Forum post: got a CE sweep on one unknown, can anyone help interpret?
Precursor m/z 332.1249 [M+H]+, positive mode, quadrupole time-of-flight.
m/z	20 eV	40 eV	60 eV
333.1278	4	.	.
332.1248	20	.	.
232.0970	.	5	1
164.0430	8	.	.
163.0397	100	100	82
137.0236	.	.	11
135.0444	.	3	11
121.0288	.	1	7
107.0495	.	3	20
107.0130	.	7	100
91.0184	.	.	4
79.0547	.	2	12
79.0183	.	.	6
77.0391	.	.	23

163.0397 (C9H7O3+) rules the low-energy spectrum, and 107.0130 (C6H3O2+) rules the high-energy one.
formula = C16H17N3O5
smiles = O=C(NC1COCC1Oc1cn[nH]c1)c1cccc2c1OCCO2
